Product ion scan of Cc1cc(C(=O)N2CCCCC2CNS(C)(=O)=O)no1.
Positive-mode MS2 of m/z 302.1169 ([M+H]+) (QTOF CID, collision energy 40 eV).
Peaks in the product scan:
110.024; 1000 [C5H4NO2+] / 207.113; 811 [C11H15N2O2+] / 141.103; 266 [C7H13N2O+] / 124.076; 159 [C7H10NO+] / 81.070; 158 [C6H9+] / 96.081; 119 [C6H10N+] / 98.097; 105 [C6H12N+] / 96.044; 85 [C5H6NO+] / 79.054; 75 [C6H7+] / 206.129; 68 [C11H16N3O+] / 179.119; 61 [C10H15N2O+] / 82.065; 52 [C5H8N+] / 165.102; 46 [C9H13N2O+] / 84.081; 45 [C5H10N+] / 139.050; 38 [C6H7N2O2+] / 84.045; 37 [C4H6NO+]
